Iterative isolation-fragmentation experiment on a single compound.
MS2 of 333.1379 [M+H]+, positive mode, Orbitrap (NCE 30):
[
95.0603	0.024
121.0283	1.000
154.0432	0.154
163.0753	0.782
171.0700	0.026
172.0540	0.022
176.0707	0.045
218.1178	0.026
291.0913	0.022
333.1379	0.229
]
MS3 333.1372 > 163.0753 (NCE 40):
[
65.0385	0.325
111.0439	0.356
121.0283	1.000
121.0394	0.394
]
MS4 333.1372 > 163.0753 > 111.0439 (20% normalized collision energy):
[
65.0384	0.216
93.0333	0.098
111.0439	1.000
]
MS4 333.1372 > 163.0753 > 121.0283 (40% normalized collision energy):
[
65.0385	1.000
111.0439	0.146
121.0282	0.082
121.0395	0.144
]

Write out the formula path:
C16H21N4O2S+ -(C6H10N4S)-> C10H11O2+ -(C4H4)-> C6H7O2+
C16H21N4O2S+ -(C6H10N4S)-> C10H11O2+ -(C3H6)-> C7H5O2+
formula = C16H20N4O2S
smiles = Cc1nnc(N2CC(NC(=O)c3ccc(OC(C)C)cc3)C2)s1
